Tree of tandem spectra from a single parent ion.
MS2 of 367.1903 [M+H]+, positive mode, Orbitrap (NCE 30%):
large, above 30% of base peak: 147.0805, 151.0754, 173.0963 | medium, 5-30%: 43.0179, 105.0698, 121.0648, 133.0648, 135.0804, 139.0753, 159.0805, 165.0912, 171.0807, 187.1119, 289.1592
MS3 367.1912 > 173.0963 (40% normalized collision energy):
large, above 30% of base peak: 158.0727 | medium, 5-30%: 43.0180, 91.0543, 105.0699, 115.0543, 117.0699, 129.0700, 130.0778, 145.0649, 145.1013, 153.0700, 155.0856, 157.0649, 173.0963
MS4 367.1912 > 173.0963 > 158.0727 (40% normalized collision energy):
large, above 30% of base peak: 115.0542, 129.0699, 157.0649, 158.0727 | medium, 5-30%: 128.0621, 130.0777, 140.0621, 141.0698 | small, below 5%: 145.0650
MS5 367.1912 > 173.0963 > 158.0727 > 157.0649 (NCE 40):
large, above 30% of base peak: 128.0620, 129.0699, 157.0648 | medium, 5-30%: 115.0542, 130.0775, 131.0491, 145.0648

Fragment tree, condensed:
C23H27O4+ -(C11H14O3)-> C12H13O+ -(CH3)-> C11H10O+ -(H)-> C11H9O+
Q: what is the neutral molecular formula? C23H26O4
Identify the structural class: Pregnane steroids
Canonical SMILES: CC(=O)OCC(=O)C1=CCC2C3CCC4=CC(=O)C=CC4(C)C3=CCC12C
